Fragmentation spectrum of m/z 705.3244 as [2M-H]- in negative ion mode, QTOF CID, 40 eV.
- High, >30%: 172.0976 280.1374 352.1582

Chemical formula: C18H27NO4S
What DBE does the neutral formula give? 6
What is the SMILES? Cc1cc(CCCC(=O)N(CCC(=O)O)C2CCOCC2)c(C)s1
